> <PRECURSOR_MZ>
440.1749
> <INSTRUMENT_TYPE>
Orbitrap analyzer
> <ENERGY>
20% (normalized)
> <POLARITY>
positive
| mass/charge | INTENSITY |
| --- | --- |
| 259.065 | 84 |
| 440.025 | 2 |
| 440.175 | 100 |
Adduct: [M+H]+
Candidate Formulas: C22H25N5O3S (-0.4 ppm), C19H31F2NO4S2 (+3.1 ppm), C11H27F2N7O7S (+3.5 ppm), C12H32ClFN7O3PS (-4.8 ppm); 87 CHNOPSFCl formulas within 5 ppm
Formula: C22H25N5O3S
Smiles: COc1ccc(CCNC(=O)CSc2nnc3n2CCN3c2ccccc2)cc1OC
